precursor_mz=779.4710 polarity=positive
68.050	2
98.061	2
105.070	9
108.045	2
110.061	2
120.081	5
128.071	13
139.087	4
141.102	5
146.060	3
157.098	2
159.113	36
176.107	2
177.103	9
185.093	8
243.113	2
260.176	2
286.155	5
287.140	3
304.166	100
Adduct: [2M+H]+
Formula: C21H31N3O4
Smiles: CNC(=O)CC1CN(C(=O)NCc2cccc(COC3CCCC3)c2)CC1O
Instrument: Bruker timsTOF Pro 2
Collision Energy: 60 eV
Ccs: 270.0
